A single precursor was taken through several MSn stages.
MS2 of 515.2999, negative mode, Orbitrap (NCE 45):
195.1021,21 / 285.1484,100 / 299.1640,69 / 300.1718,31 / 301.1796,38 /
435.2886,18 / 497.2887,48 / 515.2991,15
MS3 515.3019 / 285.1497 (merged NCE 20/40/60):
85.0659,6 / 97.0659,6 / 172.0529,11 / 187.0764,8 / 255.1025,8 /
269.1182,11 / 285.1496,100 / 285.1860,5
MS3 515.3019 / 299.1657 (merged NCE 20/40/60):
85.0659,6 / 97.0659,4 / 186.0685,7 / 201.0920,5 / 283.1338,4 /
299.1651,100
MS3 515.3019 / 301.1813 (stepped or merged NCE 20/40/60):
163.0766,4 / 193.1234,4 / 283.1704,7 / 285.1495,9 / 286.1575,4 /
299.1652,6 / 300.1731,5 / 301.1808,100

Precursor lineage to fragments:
C30H43O7-, minus C12H22O4 gives C18H21O3-
C30H43O7-, minus C11H20O4 gives C19H23O3-
C30H43O7-, minus C11H18O4 gives C19H25O3-
Adduct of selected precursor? [M-H]-. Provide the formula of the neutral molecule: C30H44O7. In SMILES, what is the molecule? CC(CC(=O)CC(C)C1CC(O)C2(C)C3=C(C(=O)CC12C)C1(C)CCC(=O)C(C)(C)C1CC3O)C(=O)O. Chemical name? Ganoderic acid A.
